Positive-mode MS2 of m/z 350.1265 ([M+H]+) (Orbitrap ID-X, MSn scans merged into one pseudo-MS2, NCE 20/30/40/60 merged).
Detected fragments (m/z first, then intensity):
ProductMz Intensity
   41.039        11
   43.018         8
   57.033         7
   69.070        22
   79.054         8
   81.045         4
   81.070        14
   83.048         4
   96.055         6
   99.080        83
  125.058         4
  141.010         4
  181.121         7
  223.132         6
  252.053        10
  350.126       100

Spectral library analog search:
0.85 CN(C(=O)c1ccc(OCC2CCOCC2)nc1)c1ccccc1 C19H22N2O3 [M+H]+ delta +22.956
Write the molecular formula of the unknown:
C17H20ClN3O3
Neutral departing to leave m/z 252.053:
C6H10O
Deduced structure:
O1CCC(Cn2cc(NC(=O)COc3ccc(Cl)cc3)cn2)CC1
